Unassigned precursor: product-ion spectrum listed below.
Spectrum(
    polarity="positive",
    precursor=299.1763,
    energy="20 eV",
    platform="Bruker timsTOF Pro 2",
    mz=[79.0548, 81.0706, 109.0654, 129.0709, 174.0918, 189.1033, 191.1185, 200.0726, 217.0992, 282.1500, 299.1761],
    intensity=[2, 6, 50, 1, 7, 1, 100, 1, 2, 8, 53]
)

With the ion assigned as [M+H]+, the free molecule has mass 299.1763 - 1.0073 = 298.1690.
Candidate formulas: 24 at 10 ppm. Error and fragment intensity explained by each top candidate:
C9H24FN6O2P +2.6 ppm, 95%
C18H22N2O2 +3.0 ppm, 94%
C11H19FN8O +8.2 ppm, 90%
Equal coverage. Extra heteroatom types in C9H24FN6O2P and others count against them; C18H22N2O2 stands (+3.0 ppm, RDBE 9).
Product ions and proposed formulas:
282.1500 C18H20NO2+, loss of ammonia (H3N)
191.1185 C11H15N2O+, loss of C7H8O
174.0918 C11H12NO+, loss of C7H11NO
109.0654 C7H9O+, loss of C11H14N2O
81.0706 C6H9+, loss of C12H14N2O2
Fragment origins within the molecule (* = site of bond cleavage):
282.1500 *C(=O)C1CN(C(=O)C2C3CCCC32)CC1c1ccccc1
191.1185 *N1CC(C(N)=O)C(c2ccccc2)C1
109.0654 *C(=O)C1C2CCCC21
81.0706 *C1C2CCCC12
Assigned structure NC(=O)C1CN(C(=O)C2C3CCCC32)CC1c1ccccc1; molecular formula C18H22N2O2.
